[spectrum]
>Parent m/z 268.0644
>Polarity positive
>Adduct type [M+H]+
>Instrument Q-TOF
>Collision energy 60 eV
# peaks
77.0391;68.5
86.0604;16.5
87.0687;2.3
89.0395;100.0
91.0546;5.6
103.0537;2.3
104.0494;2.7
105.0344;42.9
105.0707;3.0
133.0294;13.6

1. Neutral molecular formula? C12H13NO4S
2. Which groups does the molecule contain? sulfonamide, benzene ring, morpholine, furan
3. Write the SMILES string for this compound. c1(S(=O)(=O)N2CCOCC2)cc2ccccc2o1
4. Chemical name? 4-(1-benzofuran-2-sulfonyl)morpholine
